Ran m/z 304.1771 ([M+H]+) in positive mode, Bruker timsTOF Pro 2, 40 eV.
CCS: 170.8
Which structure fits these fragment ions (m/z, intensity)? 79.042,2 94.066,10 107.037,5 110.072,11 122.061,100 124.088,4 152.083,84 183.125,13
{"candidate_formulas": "C15H21N5O2 (+1.0 ppm), C10H24F3N5S (-2.1 ppm), C15H29NOS2 (+2.5 ppm), C13H20F3N5 (+9.0 ppm); 14 CHNOPSFCl formulas within 10 ppm", "formula": "C15H21N5O2", "fragments": "183.125 C8H15N4O+; 152.083 C7H10N3O+; 124.088 C6H10N3+; 122.061 C7H8NO+; 110.072 C5H8N3+; 94.066 C6H8N+", "smiles": "n1cnc(C2CCOC2CN(C)C(=O)c2cc[nH]c2CC)[nH]1"}
